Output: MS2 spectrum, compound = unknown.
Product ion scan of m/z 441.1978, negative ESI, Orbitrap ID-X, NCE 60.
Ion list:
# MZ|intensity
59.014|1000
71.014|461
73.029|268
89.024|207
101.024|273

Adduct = [M-H]-
Neutral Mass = 442.2050
Precursor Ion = C18H33O12-
Formula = C18H34O12
Rdbe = 2
Class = Fatty Acyls / Fatty acyl glycosides
Smiles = CC(C)C(O)(CO)CCOC1OC(COC2OCC(O)(CO)C2O)C(O)C(O)C1O
